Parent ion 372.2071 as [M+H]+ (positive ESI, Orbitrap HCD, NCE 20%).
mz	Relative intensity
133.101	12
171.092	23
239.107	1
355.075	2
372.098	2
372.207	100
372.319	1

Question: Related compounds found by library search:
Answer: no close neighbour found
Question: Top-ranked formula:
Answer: C24H25N3O
Question: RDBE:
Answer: 14
Question: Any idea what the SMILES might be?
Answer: COc1ccc(-n2cnc3cc(NCc4ccc(C(C)C)cc4)ccc32)cc1
